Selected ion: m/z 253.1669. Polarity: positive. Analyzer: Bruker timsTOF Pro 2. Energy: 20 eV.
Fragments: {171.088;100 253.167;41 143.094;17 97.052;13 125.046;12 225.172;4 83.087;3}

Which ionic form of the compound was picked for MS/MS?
[M+H]+
Top-ranked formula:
C12H20N4O2
Putative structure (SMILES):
CCOCC(=O)Nc1ncn(C2CCCCC2)n1
